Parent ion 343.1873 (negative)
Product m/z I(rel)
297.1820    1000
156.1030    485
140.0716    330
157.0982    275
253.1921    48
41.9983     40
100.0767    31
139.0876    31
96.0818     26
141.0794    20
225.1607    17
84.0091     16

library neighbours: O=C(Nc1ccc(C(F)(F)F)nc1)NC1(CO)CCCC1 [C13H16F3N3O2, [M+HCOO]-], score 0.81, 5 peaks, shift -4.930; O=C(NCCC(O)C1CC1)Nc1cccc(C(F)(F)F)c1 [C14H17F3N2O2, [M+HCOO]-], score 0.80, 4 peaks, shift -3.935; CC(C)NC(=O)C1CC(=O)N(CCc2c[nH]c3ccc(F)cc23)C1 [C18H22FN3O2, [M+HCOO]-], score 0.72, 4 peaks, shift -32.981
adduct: [M+HCOO]-
formula: C15H26N2O4
diagnostic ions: 41.9983 = cyanate
smiles: CC(C)(C)C(=O)NCC(=O)N1CCC(CCC(=O)O)CC1
instrument: Orbitrap ID-X, MSn scans merged into one pseudo-MS2
collision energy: NCE 15/20/40/60 merged
